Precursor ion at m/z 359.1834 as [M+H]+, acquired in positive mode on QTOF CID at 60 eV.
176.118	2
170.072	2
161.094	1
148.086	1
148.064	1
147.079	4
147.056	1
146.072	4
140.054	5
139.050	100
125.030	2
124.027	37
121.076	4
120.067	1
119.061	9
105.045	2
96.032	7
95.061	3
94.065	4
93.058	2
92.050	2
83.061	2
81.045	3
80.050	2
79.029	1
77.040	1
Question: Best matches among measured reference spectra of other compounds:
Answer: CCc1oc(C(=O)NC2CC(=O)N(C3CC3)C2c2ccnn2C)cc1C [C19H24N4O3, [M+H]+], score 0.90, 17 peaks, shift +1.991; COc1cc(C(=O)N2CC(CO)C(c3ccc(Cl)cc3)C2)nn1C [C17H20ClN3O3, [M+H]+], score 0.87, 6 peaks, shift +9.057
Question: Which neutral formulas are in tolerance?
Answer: C17H22N6O3 (+2.2 ppm), C13H28ClFN4O4 (-6.1 ppm), C17H24F6O (+8.3 ppm), C10H27N6O6P (+8.8 ppm); 62 CHNOPSFCl formulas within 10 ppm
Question: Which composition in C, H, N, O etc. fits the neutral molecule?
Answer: C17H22N6O3
Question: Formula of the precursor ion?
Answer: C17H23N6O3+
Question: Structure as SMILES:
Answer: COc1cc(C(=O)NC2CC(=O)N(C3CC3)C2c2ccnn2C)nn1C
